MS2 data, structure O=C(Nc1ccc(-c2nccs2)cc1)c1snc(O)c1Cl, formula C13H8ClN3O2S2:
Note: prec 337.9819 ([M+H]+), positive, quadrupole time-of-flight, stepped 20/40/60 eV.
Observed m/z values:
[90.941, 4%] [118.936, 9%] [135.962, 25%] [149.030, 7%] [161.942, 13%] [175.033, 3%] [176.041, 5%] [178.033, 10%] [203.028, 11%] [337.983, 100%]
CCS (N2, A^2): 177.4
